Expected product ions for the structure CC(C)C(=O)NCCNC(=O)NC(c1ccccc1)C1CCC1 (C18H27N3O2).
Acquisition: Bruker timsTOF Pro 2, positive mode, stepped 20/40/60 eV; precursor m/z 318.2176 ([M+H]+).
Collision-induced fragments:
114.0921 100 C6H12NO+
91.0551 88 C7H7+
157.0978 56 C7H13N2O2+
87.0563 40 C3H7N2O+
145.1019 35 C11H13+
131.1187 28 C6H15N2O+
174.1245 4 C7H16N3O2+
Collision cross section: 267.9
